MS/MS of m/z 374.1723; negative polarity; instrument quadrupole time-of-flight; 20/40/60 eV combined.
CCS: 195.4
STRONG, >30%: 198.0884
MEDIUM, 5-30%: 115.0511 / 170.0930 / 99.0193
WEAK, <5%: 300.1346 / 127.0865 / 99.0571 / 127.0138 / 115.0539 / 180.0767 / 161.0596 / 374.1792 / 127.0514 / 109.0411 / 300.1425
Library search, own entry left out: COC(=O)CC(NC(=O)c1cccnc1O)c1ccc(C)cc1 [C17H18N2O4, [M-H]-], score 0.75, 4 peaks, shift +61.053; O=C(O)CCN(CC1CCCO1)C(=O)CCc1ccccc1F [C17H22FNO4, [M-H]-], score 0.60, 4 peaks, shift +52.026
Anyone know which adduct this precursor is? [M-H]-
Suggest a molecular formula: C19H25N3O5
PRECURSOR_FORMULA: C19H24N3O5-
What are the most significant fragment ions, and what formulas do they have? 300.1346 C16H18N3O3-; 198.0884 C8H12N3O3-; 170.0930 C7H12N3O2-; 127.0865 C6H11N2O-; 127.0138 C4H3N2O3-; 115.0511 C4H7N2O2-; 99.0571 C4H7N2O-; 99.0193 C3H3N2O2-
What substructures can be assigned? ester, amide, lactam, methoxy, benzene ring, piperazine
Assigned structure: O=C(CN1CCN(CC)C(=O)C1=O)NC(CC(=O)OC)c1ccc(C)cc1
